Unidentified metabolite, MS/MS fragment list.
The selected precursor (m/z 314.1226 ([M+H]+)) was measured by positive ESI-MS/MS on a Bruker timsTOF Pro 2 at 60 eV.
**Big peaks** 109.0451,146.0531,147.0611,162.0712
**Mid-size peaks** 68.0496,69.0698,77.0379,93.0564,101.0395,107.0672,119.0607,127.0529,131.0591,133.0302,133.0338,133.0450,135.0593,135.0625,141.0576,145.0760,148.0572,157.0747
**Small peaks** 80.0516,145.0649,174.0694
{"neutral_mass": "313.1148", "precursor_ion": "C15H21FNO3S+", "formula": "C15H20FNO3S", "groups": "sulfone; alcohol; tertiary amine; benzene ring; pyrrolidine; aryl fluoride", "smiles": "O=S1(=O)CCC(CN2CC(O)CC2c2ccc(F)cc2)C1"}
